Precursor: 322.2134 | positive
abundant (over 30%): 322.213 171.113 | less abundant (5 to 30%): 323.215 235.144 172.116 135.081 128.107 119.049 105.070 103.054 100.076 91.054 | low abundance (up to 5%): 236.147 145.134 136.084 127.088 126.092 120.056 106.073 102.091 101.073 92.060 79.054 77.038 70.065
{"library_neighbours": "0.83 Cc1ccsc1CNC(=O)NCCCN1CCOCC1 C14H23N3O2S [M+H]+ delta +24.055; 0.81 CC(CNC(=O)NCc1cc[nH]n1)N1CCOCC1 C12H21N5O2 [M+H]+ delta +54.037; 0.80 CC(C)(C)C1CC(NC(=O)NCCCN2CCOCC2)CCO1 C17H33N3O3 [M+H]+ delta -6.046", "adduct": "[M+H]+", "neutral_mass": "321.2052", "candidate_formulas": "C17H27N3O3 (+2.7 ppm), C14H31N3O3S (-7.7 ppm), C17H30ClF2N (+8.2 ppm); 15 CHNOPSFCl formulas within 10 ppm", "formula": "C17H27N3O3", "fragments": "235.144 C13H19N2O2+; 171.113 C8H15N2O2+; 135.081 C9H11O+; 105.070 C8H9+; 100.076 C5H10NO+", "name": "3-{[4-(methoxymethyl)phenyl]methyl}-1-[3-(morpholin-4-yl)propyl]urea", "smiles": "COCc1ccc(CNC(=O)NCCCN2CCOCC2)cc1", "instrument": "Bruker timsTOF Pro 2", "collision_energy": "20/40/60 eV combined", "ccs": "172.5"}
